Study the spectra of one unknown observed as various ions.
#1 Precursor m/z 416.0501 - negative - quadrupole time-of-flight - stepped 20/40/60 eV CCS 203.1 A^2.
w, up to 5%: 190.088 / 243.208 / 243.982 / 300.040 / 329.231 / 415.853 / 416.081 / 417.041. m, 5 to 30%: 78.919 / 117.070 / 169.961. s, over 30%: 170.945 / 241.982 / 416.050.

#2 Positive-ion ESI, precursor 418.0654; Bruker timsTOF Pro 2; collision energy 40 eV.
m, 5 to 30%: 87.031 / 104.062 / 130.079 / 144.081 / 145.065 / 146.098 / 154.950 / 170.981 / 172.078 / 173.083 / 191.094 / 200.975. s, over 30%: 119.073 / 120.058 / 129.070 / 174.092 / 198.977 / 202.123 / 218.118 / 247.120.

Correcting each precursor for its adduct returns 417.0574 from 416.0501 as [M-H]-; 417.0581 from 418.0654 as [M+H]+.
1. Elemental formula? C20H20BrNO4
2. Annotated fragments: from the [M+H]+ precursor, 247.120 C14H17NO3+; 202.123 C13H16NO+; 198.977 C8H8BrO+; 174.092 C11H12NO+; 119.073 C8H9N+
3. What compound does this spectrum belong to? (3S,4R)-1-[(2S)-2-(4-bromophenoxy)propanoyl]-4-phenylpyrrolidine-3-carboxylic acid
4. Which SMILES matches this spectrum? CC(Oc1ccc(Br)cc1)C(=O)N1CC(C(=O)O)C(c2ccccc2)C1
